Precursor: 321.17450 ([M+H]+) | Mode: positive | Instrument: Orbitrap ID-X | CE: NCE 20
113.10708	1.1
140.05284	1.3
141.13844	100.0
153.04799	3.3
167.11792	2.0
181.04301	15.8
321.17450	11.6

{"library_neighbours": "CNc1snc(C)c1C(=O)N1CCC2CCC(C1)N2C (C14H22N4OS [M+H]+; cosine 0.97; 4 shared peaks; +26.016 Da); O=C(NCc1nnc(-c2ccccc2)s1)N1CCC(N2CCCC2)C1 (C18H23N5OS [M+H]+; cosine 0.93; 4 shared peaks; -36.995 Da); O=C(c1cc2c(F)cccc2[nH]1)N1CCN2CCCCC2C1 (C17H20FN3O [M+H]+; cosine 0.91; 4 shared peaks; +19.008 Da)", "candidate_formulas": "C16H24N4OS (+0.4 ppm), C13H22F2N4O3 (+3.8 ppm), C11H19F3N8 (-3.9 ppm), C13H22F6N2 (-4.7 ppm); 13 CHNOPSFCl formulas within 5 ppm", "formula": "C16H24N4OS", "precursor_ion": "C16H25N4OS+", "smiles": "Cc1nsc(NC2CC2)c1C(=O)N1CCC(N2CCCC2)C1"}
